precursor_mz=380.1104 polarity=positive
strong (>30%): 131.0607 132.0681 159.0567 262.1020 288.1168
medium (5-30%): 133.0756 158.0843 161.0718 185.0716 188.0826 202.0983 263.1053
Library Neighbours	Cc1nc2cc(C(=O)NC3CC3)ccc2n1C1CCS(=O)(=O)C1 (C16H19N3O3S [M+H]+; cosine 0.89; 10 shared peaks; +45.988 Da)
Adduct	[M+H]+
Formula	C17H21N3O3S2
Fragments	288.1168 C15H18N3OS+, 262.1020 C13H16N3OS+, 185.0716 C11H9N2O+, 161.0718 C9H9N2O+, 159.0567 C9H7N2O+, 133.0756 C8H9N2+, 132.0681 C8H8N2+, 131.0607 C8H7N2+
Smiles	Cc1nc2cc(C(=O)N3CCSCC3)ccc2n1C1CCS(=O)(=O)C1
Instrument	Bruker timsTOF Pro 2
Collision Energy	60 eV
Ccs	198.6
